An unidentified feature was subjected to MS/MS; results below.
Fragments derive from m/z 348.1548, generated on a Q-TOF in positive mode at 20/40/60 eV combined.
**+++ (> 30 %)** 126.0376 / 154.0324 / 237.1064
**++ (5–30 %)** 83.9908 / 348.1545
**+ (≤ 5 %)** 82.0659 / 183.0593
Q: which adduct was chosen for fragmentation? [M+H]+. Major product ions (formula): 237.1064 C12H17N2OS+, 154.0324 C7H8NOS+, 126.0376 C6H8NS+. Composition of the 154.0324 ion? C7H8NOS+. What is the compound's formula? C18H22FN3OS. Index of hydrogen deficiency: 9. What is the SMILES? CCCc1ncc(C(=O)N2CCC(Nc3ccc(F)cc3)CC2)s1.
